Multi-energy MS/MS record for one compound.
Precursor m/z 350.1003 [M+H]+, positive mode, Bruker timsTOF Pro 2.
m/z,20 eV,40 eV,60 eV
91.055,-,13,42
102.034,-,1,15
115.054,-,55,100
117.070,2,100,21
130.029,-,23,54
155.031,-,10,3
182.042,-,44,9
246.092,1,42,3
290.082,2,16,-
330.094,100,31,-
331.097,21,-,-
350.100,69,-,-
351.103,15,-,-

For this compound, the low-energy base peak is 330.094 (C18H14F2NO3+) and the high-energy base peak is 115.054 (C9H7+).
Key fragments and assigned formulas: 330.094 C18H14F2NO3+, 290.082 C18H12NO3+, 246.092 C17H12NO+, 182.042 C9H6F2NO+, 155.031 C8H5F2O+, 130.029 C8H4NO+, 117.070 C9H9+, 115.054 C9H7+
Deduce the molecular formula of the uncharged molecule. C18H14F3NO3
Candidate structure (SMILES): O=C(O)c1ccc2c(c1)CN(C(=O)c1ccccc1C(F)(F)F)CC2
